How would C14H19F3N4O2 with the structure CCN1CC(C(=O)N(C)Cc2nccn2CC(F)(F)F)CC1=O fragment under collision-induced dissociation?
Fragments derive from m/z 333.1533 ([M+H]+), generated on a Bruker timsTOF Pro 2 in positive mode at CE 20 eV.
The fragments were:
151.0484 10 C5H6F3N2+
163.0484 69 C6H6F3N2+
194.0902 19 C7H11F3N3+
276.0953 18 C11H13F3N3O2+
333.1540 100 C14H20F3N4O2+
